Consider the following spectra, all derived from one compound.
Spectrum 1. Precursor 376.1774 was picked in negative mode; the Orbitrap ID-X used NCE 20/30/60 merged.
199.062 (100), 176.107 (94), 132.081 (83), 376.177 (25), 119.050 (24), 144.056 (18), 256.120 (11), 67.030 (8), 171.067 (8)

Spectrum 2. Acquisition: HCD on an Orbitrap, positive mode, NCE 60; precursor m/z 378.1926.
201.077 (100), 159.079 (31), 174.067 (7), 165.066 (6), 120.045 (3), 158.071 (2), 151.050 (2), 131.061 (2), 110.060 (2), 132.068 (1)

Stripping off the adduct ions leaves 377.1847 from 376.1774 as [M-H]-, 377.1853 from 378.1926 as [M+H]+.
{"formula": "C21H23N5O2", "fragments": "from the [M+H]+ precursor, 201.077 C10H9N4O+; 174.067 C9H8N3O+", "smiles": "CC1CN(C(=O)NCc2ccc(-n3ccnc3)nc2)CC(c2ccccc2)O1"}
